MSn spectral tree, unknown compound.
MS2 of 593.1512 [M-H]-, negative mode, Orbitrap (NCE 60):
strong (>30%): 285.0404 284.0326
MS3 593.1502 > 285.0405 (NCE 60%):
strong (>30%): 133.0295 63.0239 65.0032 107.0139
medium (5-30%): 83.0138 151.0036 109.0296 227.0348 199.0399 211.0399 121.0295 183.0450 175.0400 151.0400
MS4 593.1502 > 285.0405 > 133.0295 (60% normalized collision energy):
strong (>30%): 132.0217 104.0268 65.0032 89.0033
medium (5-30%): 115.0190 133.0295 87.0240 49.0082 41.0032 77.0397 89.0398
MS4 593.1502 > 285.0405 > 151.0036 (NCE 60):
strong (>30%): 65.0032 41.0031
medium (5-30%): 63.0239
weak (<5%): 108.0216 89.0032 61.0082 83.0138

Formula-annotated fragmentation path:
C27H29O15- -(C12H20O9)-> C15H9O6- -(C7H4O4)-> C8H5O2-
1. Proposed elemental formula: C27H30O15
2. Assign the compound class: Phenylpropanoids and polyketides > Flavonoids > Flavonoid glycosides
3. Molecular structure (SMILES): CC1OC(OC2C(Oc3cc(O)c4c(=O)cc(-c5ccc(O)c(O)c5)oc4c3)OC(CO)C(O)C2O)C(O)C(O)C1O
4. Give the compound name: Lonicerin
5. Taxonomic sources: Cynara cardunculus, Mentha x piperita, among others
